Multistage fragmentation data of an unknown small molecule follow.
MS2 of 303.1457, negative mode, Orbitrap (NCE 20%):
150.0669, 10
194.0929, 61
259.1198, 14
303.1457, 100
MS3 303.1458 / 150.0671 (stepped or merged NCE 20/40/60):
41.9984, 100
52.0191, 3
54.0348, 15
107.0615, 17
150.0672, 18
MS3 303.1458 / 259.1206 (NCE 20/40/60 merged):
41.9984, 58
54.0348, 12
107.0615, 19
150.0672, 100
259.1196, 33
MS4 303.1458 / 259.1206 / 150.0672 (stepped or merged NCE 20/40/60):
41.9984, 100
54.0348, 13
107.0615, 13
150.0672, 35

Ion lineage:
C15H19N4O3-, minus C8H11NO2 gives C7H8N3O-
C15H19N4O3-, minus C2H4O gives C13H15N4O2-, minus C6H7NO gives C7H8N3O-
{"adduct": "[M-H]-", "formula": "C15H20N4O3", "smiles": "Cc1noc(C)c1CNC(=O)c1n[nH]c2c1CC(C)OC2C"}
